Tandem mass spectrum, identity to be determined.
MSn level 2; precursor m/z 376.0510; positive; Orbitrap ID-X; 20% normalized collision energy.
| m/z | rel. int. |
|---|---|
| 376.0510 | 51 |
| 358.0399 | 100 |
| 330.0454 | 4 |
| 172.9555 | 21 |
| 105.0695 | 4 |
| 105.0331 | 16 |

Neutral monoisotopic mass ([M+H]+): 376.0510 - 1.0073 = 375.0437 Da
Got 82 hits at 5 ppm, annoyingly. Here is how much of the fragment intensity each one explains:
C11H15F2NO9S +0.4 ppm, 100%
C16H16Cl2FNO4 -0.8 ppm, 100%
C14H12ClF2N3O5 +1.0 ppm, 100%
C13H12F2N3O6P +1.5 ppm, 100%
C19H15Cl2NO3 +2.2 ppm, 100%
Equal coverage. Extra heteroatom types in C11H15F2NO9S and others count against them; C19H15Cl2NO3 stands (+2.2 ppm, RDBE 12).
What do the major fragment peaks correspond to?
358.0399 C19H14Cl2NO2+, loss of water (H2O)
330.0454 C18H14Cl2NO+, loss of formic acid (or H2O + CO) (CH2O2)
Matched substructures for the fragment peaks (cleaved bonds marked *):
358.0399 *C(=O)CCCc1nc(-c2ccc(Cl)c(Cl)c2)c(-c2ccccc2)o1
330.0454 *CCCc1nc(-c2ccc(Cl)c(Cl)c2)c(-c2ccccc2)o1
Annotation: O=C(O)CCCc1nc(-c2ccc(Cl)c(Cl)c2)c(-c2ccccc2)o1, C19H15Cl2NO3
